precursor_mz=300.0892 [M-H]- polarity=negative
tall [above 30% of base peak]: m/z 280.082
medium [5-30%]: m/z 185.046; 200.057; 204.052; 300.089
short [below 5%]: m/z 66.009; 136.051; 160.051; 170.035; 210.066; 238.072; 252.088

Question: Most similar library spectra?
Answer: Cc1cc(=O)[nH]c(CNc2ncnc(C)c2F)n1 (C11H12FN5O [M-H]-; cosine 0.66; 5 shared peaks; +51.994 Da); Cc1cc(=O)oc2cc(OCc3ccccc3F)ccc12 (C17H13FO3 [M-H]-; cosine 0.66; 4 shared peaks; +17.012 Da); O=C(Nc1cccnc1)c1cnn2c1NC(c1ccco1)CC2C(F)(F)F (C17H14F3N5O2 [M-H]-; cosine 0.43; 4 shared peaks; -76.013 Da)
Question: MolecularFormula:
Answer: C14H12FN5O2
Question: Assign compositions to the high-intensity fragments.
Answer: 280.082 C14H10N5O2-; 204.052 C8H6N5O2-
Question: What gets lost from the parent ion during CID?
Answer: FH (hydrogen fluoride) to 280.082
Question: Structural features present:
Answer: amide, benzene ring, pyrimidine, aryl fluoride
Question: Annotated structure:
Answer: Cc1nc2nc(NC(=O)c3ccccc3F)[nH]n2c(=O)c1C
Question: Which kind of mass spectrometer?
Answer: Orbitrap ID-X
Question: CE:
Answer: merged NCE 20/30/60
